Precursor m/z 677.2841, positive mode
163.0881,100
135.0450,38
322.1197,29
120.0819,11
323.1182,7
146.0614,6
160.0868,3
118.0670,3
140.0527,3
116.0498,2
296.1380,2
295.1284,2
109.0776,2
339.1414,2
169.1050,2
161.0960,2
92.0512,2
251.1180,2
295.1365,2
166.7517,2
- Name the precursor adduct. [2M+H]+
- Best-fit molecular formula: C18H18N4O3
- What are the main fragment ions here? 163.0881 C9H11N2O+; 146.0614 C9H8NO+; 120.0819 C8H10N+
- Structural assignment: COc1ccc(-c2nc(CNc3ccc(C(N)=O)c(C)c3)no2)cc1
- Instrument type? Bruker timsTOF Pro 2
- Energy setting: 60 eV
- CCS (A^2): 258.3
